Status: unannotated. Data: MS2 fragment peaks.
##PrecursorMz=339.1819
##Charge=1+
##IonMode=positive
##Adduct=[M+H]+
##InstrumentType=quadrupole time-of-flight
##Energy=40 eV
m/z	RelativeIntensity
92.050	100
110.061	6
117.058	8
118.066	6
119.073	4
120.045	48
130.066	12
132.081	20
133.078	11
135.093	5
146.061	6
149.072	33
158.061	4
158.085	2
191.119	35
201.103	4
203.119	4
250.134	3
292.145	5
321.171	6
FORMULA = C19H22N4O2
GROUPS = amide; lactam; pyridine
SMILES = CCN1C(=O)CC(CNC(=O)c2cccc(C)n2)C1c1cccnc1
